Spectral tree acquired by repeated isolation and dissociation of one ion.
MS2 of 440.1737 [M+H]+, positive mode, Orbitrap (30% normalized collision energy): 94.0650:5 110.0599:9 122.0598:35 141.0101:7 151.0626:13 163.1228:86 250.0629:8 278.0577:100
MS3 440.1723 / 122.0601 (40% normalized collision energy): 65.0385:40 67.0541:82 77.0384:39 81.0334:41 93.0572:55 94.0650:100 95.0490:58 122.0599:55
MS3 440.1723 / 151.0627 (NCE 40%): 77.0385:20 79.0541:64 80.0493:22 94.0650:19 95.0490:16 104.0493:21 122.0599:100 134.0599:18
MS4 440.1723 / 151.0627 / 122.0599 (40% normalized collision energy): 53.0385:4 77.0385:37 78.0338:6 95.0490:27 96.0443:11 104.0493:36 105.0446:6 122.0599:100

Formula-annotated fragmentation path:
C24H27ClN3O3+, minus C17H19ClN2O2 gives C7H8NO+
FORMULA	C24H26ClN3O3
SMILES	O=C(COc1ccc(Cl)cc1)NCC(c1ccco1)N1CCN(c2ccccc2)CC1
